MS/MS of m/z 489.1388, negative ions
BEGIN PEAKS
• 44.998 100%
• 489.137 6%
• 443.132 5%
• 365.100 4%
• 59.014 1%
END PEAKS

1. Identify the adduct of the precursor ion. [M+HCOO]-
2. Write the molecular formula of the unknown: C24H25FO5S
3. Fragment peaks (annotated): 443.132 C24H24FO5S-
4. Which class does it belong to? Organooxygen compounds / Carbohydrates and carbohydrate conjugates
5. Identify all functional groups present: alcohol, benzene ring, thiophene, aryl fluoride
6. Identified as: Canagliflozin
7. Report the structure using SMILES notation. Cc1ccc(C2OC(CO)C(O)C(O)C2O)cc1Cc1ccc(-c2ccc(F)cc2)s1
8. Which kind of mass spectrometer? Orbitrap ID-X
9. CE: merged NCE 15/20/60
